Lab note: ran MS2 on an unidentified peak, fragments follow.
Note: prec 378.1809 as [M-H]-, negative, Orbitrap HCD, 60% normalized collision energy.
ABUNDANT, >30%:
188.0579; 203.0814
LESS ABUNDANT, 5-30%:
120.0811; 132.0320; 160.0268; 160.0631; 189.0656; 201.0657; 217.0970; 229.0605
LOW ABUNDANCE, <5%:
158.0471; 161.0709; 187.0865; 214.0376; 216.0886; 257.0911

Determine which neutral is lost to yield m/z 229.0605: C10H15N
Which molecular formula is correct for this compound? C22H25N3O3
Substructure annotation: amide, benzene ring, imidazole
Candidate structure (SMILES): CCc1ccc(NC(=O)Cn2c(C(C)C)nc3cc4c(cc32)OCCO4)cc1
